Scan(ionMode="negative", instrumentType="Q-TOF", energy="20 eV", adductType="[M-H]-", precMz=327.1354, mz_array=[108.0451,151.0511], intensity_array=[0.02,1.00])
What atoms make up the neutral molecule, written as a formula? C18H20N2O4. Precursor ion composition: C18H19N2O4-. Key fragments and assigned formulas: 151.0511 C7H7N2O2-. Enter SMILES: CCC(CNC(=O)c1cccc(=O)n1C)(C(=O)O)c1ccccc1.
